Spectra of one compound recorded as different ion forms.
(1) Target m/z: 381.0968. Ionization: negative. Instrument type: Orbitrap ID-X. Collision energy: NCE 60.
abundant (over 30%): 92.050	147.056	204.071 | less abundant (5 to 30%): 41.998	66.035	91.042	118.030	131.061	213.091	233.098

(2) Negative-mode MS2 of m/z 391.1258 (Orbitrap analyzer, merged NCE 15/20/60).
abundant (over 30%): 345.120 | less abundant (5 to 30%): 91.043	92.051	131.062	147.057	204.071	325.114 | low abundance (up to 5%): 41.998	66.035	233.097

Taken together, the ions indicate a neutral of 346.1274 from 381.0968 as [M+Cl]-, 346.1276 from 391.1258 as [M+HCOO]-.
Question: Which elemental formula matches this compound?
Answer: C14H20F2N4O2S
Question: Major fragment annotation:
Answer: from the [M+HCOO]- precursor, 345.120 C14H19F2N4O2S-; 325.114 C14H18FN4O2S-; 147.057 C8H7N2O-; 131.062 C8H7N2-; 92.051 C6H6N-
Question: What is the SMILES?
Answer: FC1(F)CCN(C(=O)Nc2ccc(S(=O)(=NC)N(C)C)cc2)C1
